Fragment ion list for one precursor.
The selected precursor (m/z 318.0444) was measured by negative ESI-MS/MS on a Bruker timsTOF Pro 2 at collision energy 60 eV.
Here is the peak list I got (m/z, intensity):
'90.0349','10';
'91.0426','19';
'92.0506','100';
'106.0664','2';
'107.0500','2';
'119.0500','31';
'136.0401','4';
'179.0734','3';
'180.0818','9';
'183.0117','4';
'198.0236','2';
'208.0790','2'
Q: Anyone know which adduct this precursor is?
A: [M-H]-
Q: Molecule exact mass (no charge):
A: 319.0514
Q: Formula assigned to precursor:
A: C15H12NO5S-
Q: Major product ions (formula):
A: 136.0401 C7H6NO2-; 119.0500 C8H7O-; 92.0506 C6H6N-; 91.0426 C6H5N-; 90.0349 C6H4N-
Q: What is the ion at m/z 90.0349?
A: C6H4N-
Q: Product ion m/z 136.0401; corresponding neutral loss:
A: C8H6O3S
Q: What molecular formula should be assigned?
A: C15H13NO5S
Q: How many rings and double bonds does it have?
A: 10
Q: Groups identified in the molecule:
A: carboxylic acid; aniline nitrogen; sulfonamide; benzene ring
Q: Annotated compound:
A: 3-(1,3-dihydro-2-benzofuran-5-sulfonamido)benzoic acid
Q: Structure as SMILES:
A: O=C(O)c1cccc(NS(=O)(=O)c2ccc3c(c2)COC3)c1
